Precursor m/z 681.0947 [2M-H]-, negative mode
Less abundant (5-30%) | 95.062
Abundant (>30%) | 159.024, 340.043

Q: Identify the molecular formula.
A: C13H15N3O4S2
Q: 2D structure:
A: Cc1c(S(=O)(=O)N2CCc3sccc3C2C(=O)O)cnn1C
Q: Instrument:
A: Bruker timsTOF Pro 2
Q: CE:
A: stepped 20/40/60 eV
Q: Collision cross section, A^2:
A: 238.4
